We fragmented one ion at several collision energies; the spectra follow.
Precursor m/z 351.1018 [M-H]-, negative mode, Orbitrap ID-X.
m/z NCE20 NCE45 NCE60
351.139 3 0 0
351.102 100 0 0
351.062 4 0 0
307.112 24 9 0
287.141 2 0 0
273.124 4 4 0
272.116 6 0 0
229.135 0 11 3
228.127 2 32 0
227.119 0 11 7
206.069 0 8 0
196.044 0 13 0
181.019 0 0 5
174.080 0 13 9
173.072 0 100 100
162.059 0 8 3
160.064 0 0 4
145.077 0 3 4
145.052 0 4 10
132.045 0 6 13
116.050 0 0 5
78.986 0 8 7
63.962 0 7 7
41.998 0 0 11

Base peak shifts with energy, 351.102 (C16H19N2O5S-) first, then 173.072 (C10H9N2O-) at the top of the ramp.
Q: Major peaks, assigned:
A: 307.112 C15H19N2O3S-, 229.135 C14H17N2O-, 228.127 C14H16N2O-, 227.119 C14H15N2O-, 196.044 C9H10NO2S-, 174.080 C10H10N2O-, 173.072 C10H9N2O-, 132.045 C8H6NO-
Q: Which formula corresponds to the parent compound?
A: C16H20N2O5S
Q: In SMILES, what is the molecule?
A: CS(=O)(=O)N1CCc2cc(C(=O)N3CCCC(C(=O)O)C3)ccc21
